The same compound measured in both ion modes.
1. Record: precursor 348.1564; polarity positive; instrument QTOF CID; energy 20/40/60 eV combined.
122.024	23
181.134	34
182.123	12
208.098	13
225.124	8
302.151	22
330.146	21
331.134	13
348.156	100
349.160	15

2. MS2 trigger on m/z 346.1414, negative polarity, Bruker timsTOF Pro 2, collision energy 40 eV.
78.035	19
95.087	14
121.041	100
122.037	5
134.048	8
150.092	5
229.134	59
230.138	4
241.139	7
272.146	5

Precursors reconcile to 347.1491 from 348.1564 as [M+H]+; 347.1487 from 346.1414 as [M-H]-.
Formula	C17H21N3O5
Fragments	from the [M+H]+ precursor, 330.146 C17H20N3O4+, 302.151 C16H20N3O3+, 208.098 C11H14NO3+, 181.134 C10H17N2O+, 122.024 C6H4NO2+
Smiles	NC(=O)C1CCOC1C1CCN(C(=O)c2ccc(C(=O)O)nc2)CC1
